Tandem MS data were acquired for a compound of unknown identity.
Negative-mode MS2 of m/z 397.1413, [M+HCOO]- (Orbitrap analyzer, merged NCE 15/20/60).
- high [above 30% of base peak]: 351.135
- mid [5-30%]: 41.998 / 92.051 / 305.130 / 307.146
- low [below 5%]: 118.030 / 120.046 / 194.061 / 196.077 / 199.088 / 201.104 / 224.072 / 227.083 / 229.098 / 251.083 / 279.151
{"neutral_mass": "352.1423", "precursor_ion": "C21H21N2O6-", "formula": "C20H20N2O4", "groups": "carboxylic acid, amide, benzene ring, piperidine", "smiles": "O=C(O)c1cccc(C(=O)Nc2cccc(C(=O)N3CCCCC3)c2)c1"}
